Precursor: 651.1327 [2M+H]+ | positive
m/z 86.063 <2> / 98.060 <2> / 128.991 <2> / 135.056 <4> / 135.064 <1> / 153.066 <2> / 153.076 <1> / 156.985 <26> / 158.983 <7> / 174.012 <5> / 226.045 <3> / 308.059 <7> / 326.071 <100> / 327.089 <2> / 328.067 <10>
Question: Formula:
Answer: C14H13ClFN3O3
Question: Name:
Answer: 2-chloro-3-fluoro-N-[(3S,4S)-4-(1H-pyrazol-4-yloxy)oxolan-3-yl]benzamide
Question: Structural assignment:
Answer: O=C(NC1COCC1Oc1cn[nH]c1)c1cccc(F)c1Cl
Question: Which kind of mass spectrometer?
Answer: Bruker timsTOF Pro 2
Question: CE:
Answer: 20/40/60 eV combined
Question: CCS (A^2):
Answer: 236.2
